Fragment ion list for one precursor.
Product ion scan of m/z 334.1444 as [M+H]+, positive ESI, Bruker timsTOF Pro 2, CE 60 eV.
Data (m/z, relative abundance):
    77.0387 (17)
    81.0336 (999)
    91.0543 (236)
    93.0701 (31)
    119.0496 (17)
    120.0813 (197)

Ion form [M+H]+; neutral M computed as 334.1444 - 1.0073 = 333.1371.
54 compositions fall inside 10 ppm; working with C21H19NO3 (+1.9 ppm; RDBE 13).
Breaking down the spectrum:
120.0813 C8H10N+, loss of C13H10O3
93.0701 C7H9+, loss of C14H11NO3
91.0543 C7H7+, loss of C14H13NO3; benzyl/tropylium
81.0336 C5H5O+, loss of C16H15NO2
Candidate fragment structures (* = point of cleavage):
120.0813 *CN(*)c1ccc(C)cc1
93.0701 *c1ccc(C)cc1
91.0543 *c1ccc(C)cc1
81.0336 *Cc1ccco1
Identity: N-[(furan-2-yl)methyl]-N-(4-methylphenyl)-2,3-dihydro-1-benzofuran-2-carboxamide, C21H19NO3, structure Cc1ccc(N(Cc2ccco2)C(=O)C2Cc3ccccc3O2)cc1.
